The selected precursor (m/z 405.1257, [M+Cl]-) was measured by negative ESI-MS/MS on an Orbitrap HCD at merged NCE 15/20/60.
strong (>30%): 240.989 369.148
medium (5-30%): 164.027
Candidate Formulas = C20H23ClN4O (+0.7 ppm), C20H31ClS2 (+2.0 ppm), C11H27N6O4PS (+2.9 ppm), C15H23ClF4N4 (+4.2 ppm); 48 CHNOPSFCl formulas within 5 ppm
Formula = C20H23ClN4O
Fragments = 369.148 C20H22ClN4O-, 164.027 C9H7ClN-
Neutral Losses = ClH (hydrogen chloride) to 369.148
Smiles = CC(C)n1cc2c(n1)C(NC(=O)Cc1c[nH]c3cccc(Cl)c13)CCC2
